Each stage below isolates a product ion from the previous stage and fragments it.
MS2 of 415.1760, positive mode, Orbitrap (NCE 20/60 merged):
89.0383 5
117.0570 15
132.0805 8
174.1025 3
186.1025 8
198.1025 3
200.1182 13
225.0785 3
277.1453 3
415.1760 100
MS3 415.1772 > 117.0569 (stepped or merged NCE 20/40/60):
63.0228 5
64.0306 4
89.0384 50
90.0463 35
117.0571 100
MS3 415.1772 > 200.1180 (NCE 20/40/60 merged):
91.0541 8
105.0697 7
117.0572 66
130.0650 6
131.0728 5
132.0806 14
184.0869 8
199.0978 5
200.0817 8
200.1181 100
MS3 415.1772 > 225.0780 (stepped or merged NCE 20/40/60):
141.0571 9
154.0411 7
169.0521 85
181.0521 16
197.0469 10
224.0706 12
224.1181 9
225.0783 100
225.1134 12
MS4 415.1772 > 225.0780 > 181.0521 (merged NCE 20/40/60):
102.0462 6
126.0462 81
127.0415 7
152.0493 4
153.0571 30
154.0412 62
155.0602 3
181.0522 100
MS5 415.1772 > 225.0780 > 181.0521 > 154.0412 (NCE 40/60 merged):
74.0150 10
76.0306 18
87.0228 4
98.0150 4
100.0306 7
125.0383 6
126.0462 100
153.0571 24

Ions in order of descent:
C24H23N4O3+ -(C12H9NO3)-> C12H14N3+
Question: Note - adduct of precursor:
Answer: [M+H]+
Question: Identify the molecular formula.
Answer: C24H22N4O3
Question: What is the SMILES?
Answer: C1CN(C(=O)c2cc(=O)c3ccccc3o2)CCN1c1nccn1-c1ccc(C)cc1
